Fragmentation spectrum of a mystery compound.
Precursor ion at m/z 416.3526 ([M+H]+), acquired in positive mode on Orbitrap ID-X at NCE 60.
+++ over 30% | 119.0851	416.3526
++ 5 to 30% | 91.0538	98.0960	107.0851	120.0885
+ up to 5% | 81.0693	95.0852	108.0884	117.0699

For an [M+H]+ ion, the uncharged species has mass 416.3526 - 1.0073 = 415.3453 Da.
Mass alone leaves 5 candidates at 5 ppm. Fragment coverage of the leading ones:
C27H45NO2 +0.7 ppm, 77%
C20H45N7S -0.9 ppm, 31%
C24H46FNO3 -2.0 ppm, 26%
C22H46ClN5 +2.8 ppm, 26%
C20H42FN7O +4.4 ppm, 31%
Preferred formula C27H45NO2 -- +0.7 ppm, RDBE 6, strongest fragment support.
Interpreting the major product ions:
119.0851 C9H11+, loss of C18H35NO2
107.0851 C8H11+, loss of C19H35NO2
98.0960 C6H12N+, loss of C21H34O2
91.0538 C7H7+, loss of C20H39NO2
Class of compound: Lipids and lipid-like molecules > Steroids and steroid derivatives > Steroidal alkaloids
Genus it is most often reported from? Fritillaria
Identification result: Hupehenine (C27H45NO2) with SMILES OC1CCC2(C)C(C1)C(O)CC1C3CCC4C(C)C5CCC(C)CN5CC4C3CC12.
